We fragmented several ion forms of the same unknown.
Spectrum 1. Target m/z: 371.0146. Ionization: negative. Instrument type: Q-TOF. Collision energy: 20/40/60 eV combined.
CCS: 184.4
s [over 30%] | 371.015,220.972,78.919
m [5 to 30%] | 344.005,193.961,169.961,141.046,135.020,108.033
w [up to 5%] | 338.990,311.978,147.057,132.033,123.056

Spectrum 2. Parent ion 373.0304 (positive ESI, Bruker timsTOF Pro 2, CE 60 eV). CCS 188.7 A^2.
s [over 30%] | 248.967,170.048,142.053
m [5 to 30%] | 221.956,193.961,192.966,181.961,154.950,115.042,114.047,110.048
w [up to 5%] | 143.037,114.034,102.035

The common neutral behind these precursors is 372.0219 from 371.0146 as [M-H]-; 372.0231 from 373.0304 as [M+H]+.
Q: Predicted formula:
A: C16H13BrN4O2
Q: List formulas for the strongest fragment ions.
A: from the [M+H]+ precursor, 248.967 C10H6BrN2O+, 170.048 C10H6N2O+, 154.950 C6H4Br+, 142.053 C9H6N2+, 110.048 C5H6N2O+
Q: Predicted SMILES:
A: COc1ncccc1NC(=O)c1cnn(-c2cccc(Br)c2)c1
